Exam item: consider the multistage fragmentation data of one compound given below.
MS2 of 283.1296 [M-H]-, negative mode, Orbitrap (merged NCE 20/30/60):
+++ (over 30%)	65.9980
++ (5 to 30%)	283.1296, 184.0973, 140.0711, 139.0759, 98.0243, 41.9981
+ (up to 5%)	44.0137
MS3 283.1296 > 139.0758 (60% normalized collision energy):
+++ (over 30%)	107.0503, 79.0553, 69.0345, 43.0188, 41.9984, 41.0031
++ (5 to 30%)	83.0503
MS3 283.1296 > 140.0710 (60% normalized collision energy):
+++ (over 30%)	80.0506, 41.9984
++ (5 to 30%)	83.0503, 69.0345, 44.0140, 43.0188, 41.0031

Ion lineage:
C13H19N2O5- -(C5H8N2O3)-> C8H11O2-
C13H19N2O5- -(C6H9NO3)-> C7H10NO2-
Formula	C13H20N2O5
Smiles	COc1cc(C(=O)NC(CCO)C2CCOCC2)on1
Name	N-[3-hydroxy-1-(oxan-4-yl)propyl]-3-methoxy-1,2-oxazole-5-carboxamide
